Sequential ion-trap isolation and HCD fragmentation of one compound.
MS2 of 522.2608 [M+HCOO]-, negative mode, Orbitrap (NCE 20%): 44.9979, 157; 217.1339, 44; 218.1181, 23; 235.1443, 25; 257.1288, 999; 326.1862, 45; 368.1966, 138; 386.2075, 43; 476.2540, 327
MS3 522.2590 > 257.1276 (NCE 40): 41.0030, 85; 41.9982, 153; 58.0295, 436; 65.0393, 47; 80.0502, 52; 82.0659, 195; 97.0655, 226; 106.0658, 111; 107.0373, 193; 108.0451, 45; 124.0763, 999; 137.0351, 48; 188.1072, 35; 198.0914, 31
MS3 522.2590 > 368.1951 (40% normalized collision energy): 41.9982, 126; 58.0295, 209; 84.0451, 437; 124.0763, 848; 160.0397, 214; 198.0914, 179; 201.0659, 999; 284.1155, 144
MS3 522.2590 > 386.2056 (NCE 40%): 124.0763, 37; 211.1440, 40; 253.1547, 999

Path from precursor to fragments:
C29H36N3O6- -(C8H8O2)-> C21H28N3O4-
Which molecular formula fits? C28H35N3O4
Predicted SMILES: COc1ccc(C(=O)N(C2CCCC2)C2(C(=O)NCc3ccccc3)CCN(C(C)=O)CC2)cc1
Name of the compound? 1-ACETYL-N-BENZYL-4-(N-CYCLOPENTYL4-METHOXYBENZAMIDO)PIPERIDINE-4-CARBOXAMIDE
